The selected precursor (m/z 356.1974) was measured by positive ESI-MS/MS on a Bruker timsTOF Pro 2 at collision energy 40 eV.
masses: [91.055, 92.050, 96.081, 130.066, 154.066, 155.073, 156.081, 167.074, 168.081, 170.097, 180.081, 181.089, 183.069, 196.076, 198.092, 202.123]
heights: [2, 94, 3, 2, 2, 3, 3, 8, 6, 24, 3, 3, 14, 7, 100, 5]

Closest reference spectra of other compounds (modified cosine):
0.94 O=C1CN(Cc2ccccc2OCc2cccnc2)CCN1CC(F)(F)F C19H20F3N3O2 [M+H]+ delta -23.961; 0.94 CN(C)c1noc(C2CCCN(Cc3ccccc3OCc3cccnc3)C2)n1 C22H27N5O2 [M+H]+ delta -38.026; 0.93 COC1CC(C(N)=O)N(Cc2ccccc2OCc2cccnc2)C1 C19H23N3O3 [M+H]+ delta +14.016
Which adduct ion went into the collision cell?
[M+H]+
Anyone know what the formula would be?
C20H25N3O3
MS2 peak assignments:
198.092 C13H12NO+, 183.069 C12H9NO+, 170.097 C12H12N+, 167.074 C12H9N+, 92.050 C6H6N+
Degrees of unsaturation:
10
Functional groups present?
amide; alcohol; tertiary amine; benzene ring; pyridine; piperidine
Compound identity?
2-[3-hydroxy-1-({2-[(pyridin-3-yl)methoxy]phenyl}methyl)piperidin-3-yl]acetamide
Structural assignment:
NC(=O)CC1(O)CCCN(Cc2ccccc2OCc2cccnc2)C1
